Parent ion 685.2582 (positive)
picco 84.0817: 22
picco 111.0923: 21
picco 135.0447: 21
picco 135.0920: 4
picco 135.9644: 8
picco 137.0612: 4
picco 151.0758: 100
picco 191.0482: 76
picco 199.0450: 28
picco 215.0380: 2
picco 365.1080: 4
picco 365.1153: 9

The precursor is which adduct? [2M+H]+. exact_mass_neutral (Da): 342.1249. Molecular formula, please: C15H22N2O5S. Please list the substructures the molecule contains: lactam, methoxy, sulfonamide, benzene ring. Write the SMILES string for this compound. COc1cc(C)c(S(=O)(=O)NC2CCCCNC2=O)cc1OC. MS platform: Bruker timsTOF Pro 2. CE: 60 eV. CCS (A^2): 263.6.
